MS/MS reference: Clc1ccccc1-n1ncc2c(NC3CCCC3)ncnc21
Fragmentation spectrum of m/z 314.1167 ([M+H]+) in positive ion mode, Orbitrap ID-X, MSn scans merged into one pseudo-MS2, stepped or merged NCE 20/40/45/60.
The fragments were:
S [> 30 %]	246.0540 [C11H9ClN5+]; 314.1167 [C16H17ClN5+]
M [5–30 %]	45.0447; 175.0057; 202.0165; 219.0432
W [≤ 5 %]	139.0056; 210.0774 [C11H8N5+]
